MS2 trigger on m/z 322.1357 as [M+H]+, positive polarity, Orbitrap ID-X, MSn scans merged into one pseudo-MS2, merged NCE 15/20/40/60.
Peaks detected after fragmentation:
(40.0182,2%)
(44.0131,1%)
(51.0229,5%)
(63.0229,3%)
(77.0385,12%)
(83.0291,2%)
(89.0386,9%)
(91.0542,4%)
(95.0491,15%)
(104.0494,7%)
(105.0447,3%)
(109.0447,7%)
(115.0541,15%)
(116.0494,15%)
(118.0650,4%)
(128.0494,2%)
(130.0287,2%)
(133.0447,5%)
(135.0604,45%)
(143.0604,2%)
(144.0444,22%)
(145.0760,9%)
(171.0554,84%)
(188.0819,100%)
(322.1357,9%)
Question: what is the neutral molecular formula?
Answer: C19H16FN3O
Question: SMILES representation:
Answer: C(=O)(NC1CCc2ccc(F)cc21)c1cn[nH]c1-c1ccccc1
